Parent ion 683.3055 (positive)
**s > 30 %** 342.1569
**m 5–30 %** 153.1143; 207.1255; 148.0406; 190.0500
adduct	[2M+H]+
formula	C17H19N5O3
fragments	342.1569 C17H20N5O3+, 207.1255 C10H15N4O+, 153.1143 C7H13N4+
name	3-(3-{3-ethyl-5H,6H,7H,8H-[1,2,4]triazolo[4,3-a]pyrazin-7-yl}-3-oxopropyl)-2,3-dihydro-1,3-benzoxazol-2-one
smiles	CCc1nnc2n1CCN(C(=O)CCn1c(=O)oc3ccccc31)C2
instrument	Bruker timsTOF Pro 2
collision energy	60 eV
ccs	239.7
